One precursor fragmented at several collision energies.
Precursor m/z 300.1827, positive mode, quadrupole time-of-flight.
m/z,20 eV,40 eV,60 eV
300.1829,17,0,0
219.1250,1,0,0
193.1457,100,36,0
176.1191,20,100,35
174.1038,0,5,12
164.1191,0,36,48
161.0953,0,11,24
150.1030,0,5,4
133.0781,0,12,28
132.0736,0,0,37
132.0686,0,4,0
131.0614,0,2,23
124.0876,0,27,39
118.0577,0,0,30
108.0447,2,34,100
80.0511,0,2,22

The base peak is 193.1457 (C10H17N4+) when the collision energy is low and 108.0447 (C6H6NO+) when it is high.
1. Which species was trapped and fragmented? [M+H]+
2. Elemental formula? C16H21N5O
3. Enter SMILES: C1CC(c2ccc(N(C)C)nn2)N(C(=O)c2c[nH]cc2C)C1
